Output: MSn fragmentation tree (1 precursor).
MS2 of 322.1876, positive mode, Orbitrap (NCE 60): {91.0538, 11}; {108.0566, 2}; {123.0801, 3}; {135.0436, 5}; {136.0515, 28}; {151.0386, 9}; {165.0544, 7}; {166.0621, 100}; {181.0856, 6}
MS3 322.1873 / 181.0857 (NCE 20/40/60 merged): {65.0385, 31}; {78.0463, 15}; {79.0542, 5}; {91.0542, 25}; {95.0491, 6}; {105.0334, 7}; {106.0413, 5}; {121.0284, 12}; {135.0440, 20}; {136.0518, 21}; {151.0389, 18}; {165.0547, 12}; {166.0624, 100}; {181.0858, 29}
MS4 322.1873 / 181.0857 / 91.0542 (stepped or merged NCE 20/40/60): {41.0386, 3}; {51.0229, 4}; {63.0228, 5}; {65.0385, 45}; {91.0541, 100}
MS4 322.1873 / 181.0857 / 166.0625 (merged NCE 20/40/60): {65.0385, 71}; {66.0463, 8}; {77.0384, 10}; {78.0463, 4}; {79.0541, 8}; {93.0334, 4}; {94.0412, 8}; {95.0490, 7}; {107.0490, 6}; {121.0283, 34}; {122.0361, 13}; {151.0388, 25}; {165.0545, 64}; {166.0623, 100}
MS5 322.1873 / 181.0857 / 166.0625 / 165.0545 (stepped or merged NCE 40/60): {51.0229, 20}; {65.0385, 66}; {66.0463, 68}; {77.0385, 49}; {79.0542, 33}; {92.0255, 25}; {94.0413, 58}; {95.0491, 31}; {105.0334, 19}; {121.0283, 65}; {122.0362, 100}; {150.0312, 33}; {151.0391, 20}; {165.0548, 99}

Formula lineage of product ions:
C15H24N5O3+, minus C5H11N5 gives C10H13O3+, minus C3H6O3 gives C7H7+
C15H24N5O3+, minus C5H11N5 gives C10H13O3+, minus CH3 gives C9H10O3+, minus H gives C9H9O3+
{"adduct": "[M+H]+", "formula": "C15H23N5O3", "smiles": "CCCCn1nnnc1NCc1ccc(OC)c(OC)c1OC"}
